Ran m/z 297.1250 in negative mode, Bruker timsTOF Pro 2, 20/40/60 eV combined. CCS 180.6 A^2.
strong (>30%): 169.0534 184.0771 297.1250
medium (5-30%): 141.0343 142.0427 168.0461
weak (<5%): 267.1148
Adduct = [M-H]-
Formula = C17H18N2O3
Fragments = 267.1148 C16H15N2O2-, 184.0771 C12H10NO-, 169.0534 C11H7NO-, 168.0461 C11H6NO-
Smiles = COc1ccc(-c2cncc(C(=O)NC3CCOC3)c2)cc1
